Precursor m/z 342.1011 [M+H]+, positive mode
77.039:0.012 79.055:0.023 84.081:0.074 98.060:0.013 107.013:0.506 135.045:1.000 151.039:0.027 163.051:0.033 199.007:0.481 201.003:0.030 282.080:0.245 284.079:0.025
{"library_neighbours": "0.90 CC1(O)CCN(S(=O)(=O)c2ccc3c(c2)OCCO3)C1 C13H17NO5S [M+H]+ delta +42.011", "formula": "C15H19NO6S", "fragments": "282.080 C13H16NO4S+; 199.007 C8H7O4S+; 135.045 C8H7O2+; 107.013 C6H3O2+; 84.081 C5H10N+", "neutral_losses": "C2H4O2 (acetic acid) to 282.080", "diagnostic_ions": "84.081 = tetrahydropyridinium (piperidine type)", "groups": "carboxylic acid, sulfonamide, benzene ring, piperidine", "smiles": "C1CCC(CC(=O)O)N(S(=O)(=O)c2cccc3c2OCCO3)C1", "instrument": "Bruker timsTOF Pro 2", "collision_energy": "40 eV", "ccs": "165.8"}
